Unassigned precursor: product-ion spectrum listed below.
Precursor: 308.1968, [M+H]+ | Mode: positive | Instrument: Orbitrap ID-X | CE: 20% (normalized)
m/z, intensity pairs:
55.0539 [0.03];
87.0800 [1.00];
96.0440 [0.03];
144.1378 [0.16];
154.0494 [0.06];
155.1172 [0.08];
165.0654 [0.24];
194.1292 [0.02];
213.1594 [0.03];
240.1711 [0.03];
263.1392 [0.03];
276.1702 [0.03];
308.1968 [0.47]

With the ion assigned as [M+H]+, the free molecule has mass 308.1968 - 1.0073 = 307.1895.
Only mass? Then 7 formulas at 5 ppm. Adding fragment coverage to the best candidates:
C16H25N3O3 -0.2 ppm, 100%
C9H25N9OS -2.5 ppm, 81%
C11H26ClN7O +2.6 ppm, 92%
Given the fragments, C16H25N3O3 is the most plausible formula (-0.2 ppm; RDBE 6).
Major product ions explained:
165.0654 C8H9N2O2+, loss of C8H17NO
144.1378 C8H18NO+, loss of C8H8N2O2
96.0440 C5H6NO+, loss of C11H20N2O2
87.0800 C5H11O+, loss of C11H15N3O2
55.0539 C4H7+, loss of C12H19N3O3
Fragment-to-structure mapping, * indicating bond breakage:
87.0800 *C(C)(C)COC
55.0539 *CC(*)(C)C
What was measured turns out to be COCC(C)(C)C(=O)N1CCCC(c2noc(C3CC3)n2)C1, i.e. C16H25N3O3.
